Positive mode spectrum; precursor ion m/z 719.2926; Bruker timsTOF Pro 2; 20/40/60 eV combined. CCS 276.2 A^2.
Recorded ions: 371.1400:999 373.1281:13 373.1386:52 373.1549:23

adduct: [2M+Na]+
formula: C18H24N2O3S
fragments: 371.1400 C18H24N2NaO3S+
